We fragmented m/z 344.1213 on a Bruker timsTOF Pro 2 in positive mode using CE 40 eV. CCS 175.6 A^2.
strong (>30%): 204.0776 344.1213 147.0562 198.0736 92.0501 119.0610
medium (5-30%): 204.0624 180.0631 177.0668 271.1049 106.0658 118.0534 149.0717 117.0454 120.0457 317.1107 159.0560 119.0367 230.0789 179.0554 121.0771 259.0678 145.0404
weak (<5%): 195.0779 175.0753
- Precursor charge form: [M+H]+
- What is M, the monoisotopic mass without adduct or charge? 343.1132
- PRECURSOR_FORMULA: C18H16F2N3O2+
- Product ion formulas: 204.0776 C10H10N3O2+, 198.0736 C10H10F2NO+, 180.0631 C10H8F2N+, 179.0554 C10H7F2N+
- Assign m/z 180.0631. C10H8F2N+
- Name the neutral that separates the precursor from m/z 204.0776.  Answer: C8H6F2
- What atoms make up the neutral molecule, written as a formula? C18H15F2N3O2
- Unsaturation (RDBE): 12
- Which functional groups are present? amide; alcohol; benzene ring; pyridine; pyrrolidine; imidazole; aryl fluoride
- Best-matching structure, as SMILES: O=C(c1ccc2cncn2c1)N1CC(O)CC1c1ccc(F)c(F)c1
